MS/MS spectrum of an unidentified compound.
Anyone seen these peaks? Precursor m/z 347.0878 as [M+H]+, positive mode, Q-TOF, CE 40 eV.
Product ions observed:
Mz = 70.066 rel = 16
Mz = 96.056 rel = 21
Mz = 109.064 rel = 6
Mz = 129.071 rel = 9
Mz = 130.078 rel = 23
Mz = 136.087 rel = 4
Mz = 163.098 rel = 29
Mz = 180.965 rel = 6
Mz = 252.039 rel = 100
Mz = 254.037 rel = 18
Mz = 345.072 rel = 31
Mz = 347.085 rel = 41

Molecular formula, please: C16H19BrN4. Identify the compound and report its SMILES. Nc1ccnc(CN2CCC(c3cccc(Br)c3)CC2)n1.
